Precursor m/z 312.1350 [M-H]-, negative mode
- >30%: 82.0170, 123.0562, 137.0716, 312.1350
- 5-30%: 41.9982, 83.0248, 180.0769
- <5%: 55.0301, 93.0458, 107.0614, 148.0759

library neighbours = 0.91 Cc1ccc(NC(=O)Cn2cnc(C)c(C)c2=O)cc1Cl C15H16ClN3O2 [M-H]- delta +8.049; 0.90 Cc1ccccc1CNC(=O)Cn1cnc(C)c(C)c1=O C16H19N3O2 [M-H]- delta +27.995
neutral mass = 313.1426
candidate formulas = C17H19N3O3 (-1.2 ppm), C10H16FN9O2 (+3.8 ppm), C12H22F3N3OS (-4.1 ppm), C14H20FN3O4 (-4.8 ppm); 18 CHNOPSFCl formulas within 5 ppm
formula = C17H19N3O3
precursor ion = C17H18N3O3-
diagnostic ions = 41.9982 = cyanate
smiles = Cc1ncn(CC(=O)NCC2COc3ccccc32)c(=O)c1C
instrument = Orbitrap ID-X, MSn scans merged into one pseudo-MS2
collision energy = merged NCE 20/30/40/60
